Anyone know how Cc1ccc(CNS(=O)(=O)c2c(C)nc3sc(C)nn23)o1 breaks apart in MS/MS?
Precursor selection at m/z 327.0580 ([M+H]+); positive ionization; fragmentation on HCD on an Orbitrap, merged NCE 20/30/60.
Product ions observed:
[42.0338,7%] [59.9902,3%] [63.9850,2%] [69.0446,17%] [83.9901,7%] [95.0489,10%] [111.0010,8%] [128.0275,10%] [153.0356,4%] [233.0161,100%] [327.0577,9%]
